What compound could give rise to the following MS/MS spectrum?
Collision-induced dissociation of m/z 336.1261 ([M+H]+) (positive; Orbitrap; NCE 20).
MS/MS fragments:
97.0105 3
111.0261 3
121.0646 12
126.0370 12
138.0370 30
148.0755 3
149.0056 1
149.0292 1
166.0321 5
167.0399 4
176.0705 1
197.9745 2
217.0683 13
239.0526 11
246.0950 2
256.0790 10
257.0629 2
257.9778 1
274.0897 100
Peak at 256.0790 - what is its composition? C15H14NOS+
Loss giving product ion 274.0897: C2H6O2
Based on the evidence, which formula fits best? C17H21NO4S
Count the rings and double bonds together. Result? 8
Can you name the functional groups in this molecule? amide; alcohol; benzene ring; thiophene
Annotated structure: Cc1ccccc1OCC(=O)NCC(OCCO)c1ccsc1
